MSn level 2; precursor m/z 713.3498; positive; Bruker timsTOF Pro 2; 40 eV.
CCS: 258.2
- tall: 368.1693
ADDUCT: [2M+Na]+
FORMULA: C17H23N5O3
FRAGMENTS: 368.1693 C17H23N5NaO3+
